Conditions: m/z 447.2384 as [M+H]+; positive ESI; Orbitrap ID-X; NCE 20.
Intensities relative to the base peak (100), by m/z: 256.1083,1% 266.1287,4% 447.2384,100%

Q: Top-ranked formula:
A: C26H30N4O3
Q: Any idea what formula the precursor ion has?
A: C26H31N4O3+
Q: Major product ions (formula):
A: 266.1287 C16H16N3O+
Q: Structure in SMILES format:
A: c1(OC)ccc(CCNC(=O)C2CCN(c3ccc(-c4ccccc4)nn3)CC2)cc1OC
